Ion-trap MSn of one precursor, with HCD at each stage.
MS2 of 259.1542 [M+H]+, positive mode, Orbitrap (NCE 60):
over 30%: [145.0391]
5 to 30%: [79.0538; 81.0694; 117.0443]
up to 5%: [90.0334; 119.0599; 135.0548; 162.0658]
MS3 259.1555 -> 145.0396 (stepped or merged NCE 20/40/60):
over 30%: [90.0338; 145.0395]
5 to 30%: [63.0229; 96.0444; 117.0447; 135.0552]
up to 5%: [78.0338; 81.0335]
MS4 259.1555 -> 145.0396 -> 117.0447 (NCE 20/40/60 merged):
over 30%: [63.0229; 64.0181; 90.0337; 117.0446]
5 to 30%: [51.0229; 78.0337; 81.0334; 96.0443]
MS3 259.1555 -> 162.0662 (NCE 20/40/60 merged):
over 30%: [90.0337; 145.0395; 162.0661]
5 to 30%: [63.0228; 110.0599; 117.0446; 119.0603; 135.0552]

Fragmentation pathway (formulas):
C14H19N4O+ -(C6H14N2)-> C8H5N2O+ -(CO)-> C7H5N2+
C14H19N4O+ -(C6H11N)-> C8H8N3O+
{"formula": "C14H18N4O", "smiles": "c1ccc2c(C(=O)NC3CCC(N)CC3)cnn2c1"}
